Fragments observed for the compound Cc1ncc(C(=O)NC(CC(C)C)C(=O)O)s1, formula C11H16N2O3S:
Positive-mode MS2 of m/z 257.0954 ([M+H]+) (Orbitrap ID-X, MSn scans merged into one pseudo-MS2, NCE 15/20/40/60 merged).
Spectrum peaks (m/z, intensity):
productMz = 257.0955 height = 1.00; productMz = 211.0900 height = 0.89; productMz = 100.0215 height = 0.57; productMz = 58.9949 height = 0.46; productMz = 155.0273 height = 0.12; productMz = 99.0136 height = 0.05; productMz = 128.0164 height = 0.03
